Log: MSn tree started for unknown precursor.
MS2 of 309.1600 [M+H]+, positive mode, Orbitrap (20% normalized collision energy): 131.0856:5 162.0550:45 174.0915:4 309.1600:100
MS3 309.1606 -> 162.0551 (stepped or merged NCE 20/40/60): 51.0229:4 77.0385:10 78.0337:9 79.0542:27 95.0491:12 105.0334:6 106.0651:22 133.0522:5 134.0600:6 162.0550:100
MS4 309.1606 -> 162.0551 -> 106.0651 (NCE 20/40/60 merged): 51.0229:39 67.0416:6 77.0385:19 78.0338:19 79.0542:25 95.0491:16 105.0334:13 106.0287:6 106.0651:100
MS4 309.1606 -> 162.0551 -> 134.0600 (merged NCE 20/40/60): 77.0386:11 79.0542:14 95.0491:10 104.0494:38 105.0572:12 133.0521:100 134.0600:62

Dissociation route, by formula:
C19H21N2O2+ -(C10H13N)-> C9H8NO2+ -(C2O2)-> C7H8N+
C19H21N2O2+ -(C10H13N)-> C9H8NO2+ -(CO)-> C8H8NO+
FORMULA	C19H20N2O2
SMILES	O=C(c1cccc2c1OCCN2)N1CCC(c2ccccc2)C1
